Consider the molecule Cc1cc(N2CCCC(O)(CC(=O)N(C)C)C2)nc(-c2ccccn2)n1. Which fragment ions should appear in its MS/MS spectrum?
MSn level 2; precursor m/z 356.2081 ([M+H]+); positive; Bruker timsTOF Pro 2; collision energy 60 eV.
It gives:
105.0449 27
129.0451 7
170.0717 39
172.0864 15
186.1030 5
187.0986 16
197.0826 4
199.0984 69
210.1032 6
211.1031 10
212.1100 5
213.1140 100
237.1137 12
238.1225 5
239.1301 6
241.1088 17
241.1462 6
265.1093 6
265.1446 10
269.1402 70
